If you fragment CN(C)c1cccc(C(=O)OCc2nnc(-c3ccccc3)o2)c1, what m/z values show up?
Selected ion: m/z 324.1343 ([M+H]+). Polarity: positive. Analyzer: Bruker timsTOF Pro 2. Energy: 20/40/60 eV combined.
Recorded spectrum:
tall (above 30% of base peak): 77.0392 [C6H5+]	103.0547 [C8H7+]	105.0356 [C7H5O+]	120.0813 [C8H10N+]	148.0764 [C9H10NO+]	159.0559 [C9H7N2O+]	164.0712 [C9H10NO2+]	165.0788 [C9H11NO2+]	278.1296 [C17H16N3O+] | medium (5-30%): 106.0656 [C7H8N+]	134.0606 [C8H8NO+]	149.0734 [C8H9N2O+]	150.0554 [C8H8NO2+]	151.0632 [C8H9NO2+]	175.0874	178.0870 [C10H12NO2+]	206.0792	306.1243 [C18H16N3O2+]	324.1353 [C18H18N3O3+]
